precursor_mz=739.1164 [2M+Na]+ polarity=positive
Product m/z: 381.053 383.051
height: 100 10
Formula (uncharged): C17H12ClFN4O2. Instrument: Bruker timsTOF Pro 2. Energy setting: 20/40/60 eV combined. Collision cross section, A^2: 269.1.
